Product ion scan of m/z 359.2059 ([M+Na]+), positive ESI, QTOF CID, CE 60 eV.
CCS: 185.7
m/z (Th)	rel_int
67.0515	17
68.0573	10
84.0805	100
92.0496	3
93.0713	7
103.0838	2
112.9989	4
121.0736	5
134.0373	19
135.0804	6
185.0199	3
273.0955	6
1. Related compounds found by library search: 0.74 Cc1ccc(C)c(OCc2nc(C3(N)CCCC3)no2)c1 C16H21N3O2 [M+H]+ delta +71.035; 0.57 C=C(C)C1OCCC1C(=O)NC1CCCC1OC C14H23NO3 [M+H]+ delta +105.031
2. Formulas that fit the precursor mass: C17H28N4O3 (+1.6 ppm), C16H32O7 (+5.6 ppm), C17H28F4N2 (-6.5 ppm), C17H31ClF2N2 (+6.8 ppm); 19 CHNOPSFCl formulas within 10 ppm
3. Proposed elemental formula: C17H28N4O3
4. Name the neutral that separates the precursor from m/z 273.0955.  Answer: C6H14
5. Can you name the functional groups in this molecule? methoxy; urea
6. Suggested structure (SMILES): O=C(NCC1(CCOC)CCC1)NC1(c2noc(C)n2)CCCC1
